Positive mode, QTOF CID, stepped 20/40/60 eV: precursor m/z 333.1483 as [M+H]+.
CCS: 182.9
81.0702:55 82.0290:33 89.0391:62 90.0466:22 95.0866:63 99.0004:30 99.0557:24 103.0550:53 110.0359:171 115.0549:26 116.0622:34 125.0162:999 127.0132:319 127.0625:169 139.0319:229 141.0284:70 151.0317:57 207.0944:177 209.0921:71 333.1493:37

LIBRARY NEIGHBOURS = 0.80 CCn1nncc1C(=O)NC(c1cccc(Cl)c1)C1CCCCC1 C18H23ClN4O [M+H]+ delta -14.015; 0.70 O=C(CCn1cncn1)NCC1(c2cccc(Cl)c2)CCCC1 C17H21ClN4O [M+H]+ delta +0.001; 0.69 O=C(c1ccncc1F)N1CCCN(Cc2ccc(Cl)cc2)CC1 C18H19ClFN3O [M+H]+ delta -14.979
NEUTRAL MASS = 332.1404
CANDIDATE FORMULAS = C9H23Cl2FN8 (+1.0 ppm), C17H21ClN4O (+1.9 ppm), C16H26Cl2N2O (-3.6 ppm), C18H16N6O (+7.4 ppm), C20H17FN4 (-8.1 ppm); 56 CHNOPSFCl formulas within 10 ppm
FORMULA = C17H21ClN4O
FRAGMENTS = 207.0944 C13H16Cl+; 139.0319 C8H8Cl+; 127.0625 C4H7N4O+; 125.0162 C7H6Cl+; 95.0866 C7H11+
SMILES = Cc1n[nH]nc1C(=O)NC(c1cccc(Cl)c1)C1CCCCC1
